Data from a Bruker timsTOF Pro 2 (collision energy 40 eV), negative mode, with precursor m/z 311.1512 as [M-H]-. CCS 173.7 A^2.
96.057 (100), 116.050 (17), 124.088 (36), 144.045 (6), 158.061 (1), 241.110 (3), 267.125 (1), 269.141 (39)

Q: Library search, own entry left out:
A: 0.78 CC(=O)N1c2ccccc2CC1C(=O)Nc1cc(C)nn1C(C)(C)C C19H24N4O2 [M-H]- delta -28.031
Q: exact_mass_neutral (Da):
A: 312.1586
Q: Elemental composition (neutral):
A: C17H20N4O2
Q: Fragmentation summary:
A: 269.141 C15H17N4O-, 124.088 C6H10N3-, 96.057 C4H6N3-
Q: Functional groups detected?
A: amide; benzene ring; pyrazole
Q: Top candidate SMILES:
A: CCn1ncc(C)c1NC(=O)C1Cc2ccccc2N1C(C)=O
